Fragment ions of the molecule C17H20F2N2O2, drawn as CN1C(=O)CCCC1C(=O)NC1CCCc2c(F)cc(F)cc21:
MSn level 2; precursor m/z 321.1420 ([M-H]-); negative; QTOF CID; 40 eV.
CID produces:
127.036 ; intensité 8
155.083 ; intensité 100
160.058 ; intensité 17
180.061 ; intensité 4
Collision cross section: 174.1
